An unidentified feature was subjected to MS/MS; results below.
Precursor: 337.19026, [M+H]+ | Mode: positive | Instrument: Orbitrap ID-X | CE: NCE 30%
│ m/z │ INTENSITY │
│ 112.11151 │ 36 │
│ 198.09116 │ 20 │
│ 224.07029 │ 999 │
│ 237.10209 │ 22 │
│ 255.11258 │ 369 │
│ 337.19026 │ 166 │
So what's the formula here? C21H24N2O2
Contained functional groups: amide, benzene ring
Q: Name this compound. 3-(benzoylamino)-N-cyclohexyl-N-methylbenzamide
Structure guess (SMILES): CN(C(=O)c1cccc(NC(=O)c2ccccc2)c1)C1CCCCC1
